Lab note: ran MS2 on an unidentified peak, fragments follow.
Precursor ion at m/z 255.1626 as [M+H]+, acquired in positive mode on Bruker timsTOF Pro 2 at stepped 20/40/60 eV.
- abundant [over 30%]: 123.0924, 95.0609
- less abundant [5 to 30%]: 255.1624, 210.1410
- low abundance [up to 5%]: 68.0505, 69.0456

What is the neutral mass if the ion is [M+H]+? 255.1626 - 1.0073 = 254.1553 Da.
Against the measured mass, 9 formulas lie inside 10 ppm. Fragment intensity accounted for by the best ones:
C14H23ClN2 +1.4 ppm, 94%
C12H19FN4O +4.1 ppm, 100%
C12H22N4S -4.7 ppm, 94%
C15H18N4 +8.6 ppm, 94%
Evidence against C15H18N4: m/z 210.1410 is matched only by C11H17FN3+ from C12H19FN4O.
Fragment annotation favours C12H19FN4O, with a +4.1 ppm error and RDBE of 5.
Assigned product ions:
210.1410 C11H17FN3+, loss of formamide (or NH3 + CO) (CH3NO)
95.0609 C5H7N2+, loss of C7H13FN2O
68.0505 C4H6N+, loss of C8H14FN3O
Pieces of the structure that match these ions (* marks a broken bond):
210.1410 *C1CC(F)CN1CCc1cnn(CC)c1
95.0609 *c1cnn(CC)c1
Confirmed: CCn1cc(CCN2CC(F)CC2C(N)=O)cn1 (C12H19FN4O).
